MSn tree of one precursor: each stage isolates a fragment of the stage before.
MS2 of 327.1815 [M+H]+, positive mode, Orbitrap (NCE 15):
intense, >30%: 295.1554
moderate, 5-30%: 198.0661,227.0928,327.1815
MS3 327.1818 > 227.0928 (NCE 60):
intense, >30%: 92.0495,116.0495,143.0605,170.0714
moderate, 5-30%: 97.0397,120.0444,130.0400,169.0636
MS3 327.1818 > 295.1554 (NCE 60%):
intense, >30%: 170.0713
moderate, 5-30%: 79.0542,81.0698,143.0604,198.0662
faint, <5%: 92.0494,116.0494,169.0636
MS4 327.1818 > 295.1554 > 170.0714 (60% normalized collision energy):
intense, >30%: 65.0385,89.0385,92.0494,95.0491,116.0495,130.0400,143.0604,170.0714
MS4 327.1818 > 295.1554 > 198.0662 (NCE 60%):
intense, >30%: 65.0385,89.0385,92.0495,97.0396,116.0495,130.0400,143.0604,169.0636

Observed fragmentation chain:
C18H23N4O2+ -(C6H12O)-> C12H11N4O+
C18H23N4O2+ -(CH4O)-> C17H19N4O+ -(C7H11NO)-> C10H8N3+
C18H23N4O2+ -(CH4O)-> C17H19N4O+ -(C6H11N)-> C11H8N3O+
Question: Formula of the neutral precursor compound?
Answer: C18H22N4O2
Question: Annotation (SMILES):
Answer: C1CC(C)(OC)CCN1C(=O)c1cccc(Nc2cnccn2)c1
